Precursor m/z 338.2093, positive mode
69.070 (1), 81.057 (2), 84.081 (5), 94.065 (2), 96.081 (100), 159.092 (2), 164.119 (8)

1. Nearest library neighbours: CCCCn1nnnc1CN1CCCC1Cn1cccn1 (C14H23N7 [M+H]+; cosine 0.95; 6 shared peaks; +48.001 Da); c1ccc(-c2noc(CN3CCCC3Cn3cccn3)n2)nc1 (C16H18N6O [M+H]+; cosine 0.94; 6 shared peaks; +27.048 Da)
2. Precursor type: [M+H]+
3. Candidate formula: C18H23N7
4. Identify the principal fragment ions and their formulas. 164.119 C9H14N3+; 96.081 C6H10N+; 84.081 C5H10N+
5. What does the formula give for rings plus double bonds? 11
6. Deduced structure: Cc1cccc(C)c1-n1nnnc1CN1CCCC1Cn1cccn1
7. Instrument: Bruker timsTOF Pro 2
8. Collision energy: 40 eV
9. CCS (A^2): 178.8
